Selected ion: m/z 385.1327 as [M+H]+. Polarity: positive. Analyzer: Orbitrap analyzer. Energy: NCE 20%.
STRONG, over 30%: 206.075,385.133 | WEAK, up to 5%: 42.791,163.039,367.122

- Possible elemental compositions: C19H20N4O3S (-0.5 ppm), C10H22FN8O3PS (-0.8 ppm), C19H26ClO4P (-0.8 ppm), C13H25ClF4N2O2S (-1.9 ppm), C10H21ClN8O6 (-4.8 ppm); 64 CHNOPSFCl formulas within 5 ppm
- Suggest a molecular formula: C19H20N4O3S
- Annotated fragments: 206.075 C10H12N3S+; 163.039 C9H7O3+
- Top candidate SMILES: C(=O)(NCCc1csc(-n2nc(C)cc2C)n1)c1ccc(C(=O)OC)cc1
